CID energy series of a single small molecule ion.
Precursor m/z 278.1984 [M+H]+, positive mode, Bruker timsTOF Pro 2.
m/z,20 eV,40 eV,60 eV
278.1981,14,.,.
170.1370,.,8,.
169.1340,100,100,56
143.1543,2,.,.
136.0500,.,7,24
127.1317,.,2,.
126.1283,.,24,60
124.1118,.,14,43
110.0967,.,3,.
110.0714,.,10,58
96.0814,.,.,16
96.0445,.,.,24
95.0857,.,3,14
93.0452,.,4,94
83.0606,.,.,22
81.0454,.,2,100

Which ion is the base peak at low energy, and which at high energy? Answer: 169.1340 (C9H17N2O+) and 81.0454 (C4H5N2+), respectively.
Top-ranked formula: C14H23N5O
Output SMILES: CN1CCCCC(CNC(=O)NCc2ncccn2)C1
